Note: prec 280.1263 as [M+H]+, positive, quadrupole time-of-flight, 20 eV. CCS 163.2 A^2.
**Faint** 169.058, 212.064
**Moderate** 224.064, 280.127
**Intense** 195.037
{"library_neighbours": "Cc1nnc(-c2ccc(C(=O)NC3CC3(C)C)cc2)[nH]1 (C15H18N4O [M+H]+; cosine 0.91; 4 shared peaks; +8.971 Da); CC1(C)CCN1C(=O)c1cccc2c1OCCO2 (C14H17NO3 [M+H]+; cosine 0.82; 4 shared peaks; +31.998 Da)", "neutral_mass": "279.1183", "formula": "C14H15F2N3O", "rdbe": "8", "smiles": "CCC1CCN1C(=O)c1ccc2[nH]c(C(F)F)nc2c1"}
